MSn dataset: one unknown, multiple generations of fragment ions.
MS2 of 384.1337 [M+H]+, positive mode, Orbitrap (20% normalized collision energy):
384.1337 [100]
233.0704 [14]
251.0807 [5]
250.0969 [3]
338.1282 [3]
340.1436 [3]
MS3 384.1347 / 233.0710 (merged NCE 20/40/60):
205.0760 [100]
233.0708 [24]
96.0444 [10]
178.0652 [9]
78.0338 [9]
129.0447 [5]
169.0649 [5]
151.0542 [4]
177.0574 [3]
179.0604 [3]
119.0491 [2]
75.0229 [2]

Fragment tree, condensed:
C23H18N3O3+, minus C8H9NO2 gives C15H9N2O+
{"formula": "C23H17N3O3", "smiles": "O=C(NC(C(=O)O)c1ccccc1)c1cc(-c2ccccn2)nc2ccccc12"}
